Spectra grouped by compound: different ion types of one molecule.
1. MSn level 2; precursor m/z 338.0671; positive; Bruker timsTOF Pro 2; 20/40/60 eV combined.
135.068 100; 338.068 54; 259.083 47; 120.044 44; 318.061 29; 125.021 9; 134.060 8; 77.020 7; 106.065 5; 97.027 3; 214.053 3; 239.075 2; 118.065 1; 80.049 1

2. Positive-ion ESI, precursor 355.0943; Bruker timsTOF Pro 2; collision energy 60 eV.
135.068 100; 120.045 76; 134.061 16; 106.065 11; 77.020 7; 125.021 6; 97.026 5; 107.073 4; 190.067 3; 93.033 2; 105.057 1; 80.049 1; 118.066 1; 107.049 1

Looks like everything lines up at 337.0598 from 338.0671 as [M+H]+; 337.0605 from 355.0943 as [M+NH4]+ neutral.
formula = C13H14F3NO4S
fragments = from the [M+H]+ precursor, 318.061 C13H14F2NO4S+, 259.083 C12H12F3NO2+, 135.068 C8H9NO+, 134.060 C8H8NO+, 125.021 C4H4F3O+
smiles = CS(=O)(=O)c1ccc2c(c1)N(C(=O)CCC(F)(F)F)CCO2
name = 4,4,4-trifluoro-1-(6-methanesulfonyl-3,4-dihydro-2H-1,4-benzoxazin-4-yl)butan-1-one
